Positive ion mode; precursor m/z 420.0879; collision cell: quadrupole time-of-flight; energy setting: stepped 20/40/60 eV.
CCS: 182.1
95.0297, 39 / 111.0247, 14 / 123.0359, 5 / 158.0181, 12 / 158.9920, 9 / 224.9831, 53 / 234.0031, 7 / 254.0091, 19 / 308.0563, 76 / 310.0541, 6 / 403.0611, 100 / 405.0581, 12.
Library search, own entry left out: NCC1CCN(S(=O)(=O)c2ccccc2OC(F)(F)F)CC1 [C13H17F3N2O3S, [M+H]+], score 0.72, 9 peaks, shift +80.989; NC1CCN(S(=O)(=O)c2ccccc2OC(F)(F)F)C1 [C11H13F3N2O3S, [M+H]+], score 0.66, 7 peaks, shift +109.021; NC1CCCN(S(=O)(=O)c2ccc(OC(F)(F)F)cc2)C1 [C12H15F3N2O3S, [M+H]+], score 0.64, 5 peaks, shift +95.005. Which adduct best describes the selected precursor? [M+NH4]+. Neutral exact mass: 402.0531. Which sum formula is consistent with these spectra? C13H17F3N2O5S2. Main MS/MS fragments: 403.0611 C13H18F3N2O5S2+, 308.0563 C12H13F3NO3S+, 224.9831 C7H4F3O3S+. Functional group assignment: sulfonamide, benzene ring, piperidine, trifluoromethyl. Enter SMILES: CS(=O)(=O)NC1CCCN(S(=O)(=O)c2ccccc2OC(F)(F)F)C1.
